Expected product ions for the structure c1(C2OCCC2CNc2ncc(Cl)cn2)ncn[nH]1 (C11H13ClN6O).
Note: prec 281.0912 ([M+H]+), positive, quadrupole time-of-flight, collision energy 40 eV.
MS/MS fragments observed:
M/Z:
95.061 107.048 112.991 115.006 122.072 140.083 142.017 152.083
Int.:
5 6 5 10 36 5 100 10
assignment:
- - [C4H2ClN2+] [C4H4ClN2+] [C6H8N3+] [C6H10N3O+] [C5H5ClN3+] [C7H10N3O+]
Collision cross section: 157.2
